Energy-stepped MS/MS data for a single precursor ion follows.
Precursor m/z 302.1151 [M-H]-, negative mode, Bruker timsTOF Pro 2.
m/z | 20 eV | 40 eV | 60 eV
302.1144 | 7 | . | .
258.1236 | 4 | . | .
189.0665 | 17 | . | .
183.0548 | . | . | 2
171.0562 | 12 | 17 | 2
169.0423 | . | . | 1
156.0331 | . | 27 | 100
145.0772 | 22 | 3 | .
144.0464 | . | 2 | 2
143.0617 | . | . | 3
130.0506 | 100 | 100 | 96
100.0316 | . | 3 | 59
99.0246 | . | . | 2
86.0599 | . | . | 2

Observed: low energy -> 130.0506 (C5H8NO3-) base peak; high energy -> 156.0331 (C9H4N2O-) base peak.
formula	C15H17N3O4
smiles	Cn1nc(CC(=O)N2CCOCC2C(=O)O)c2ccccc21
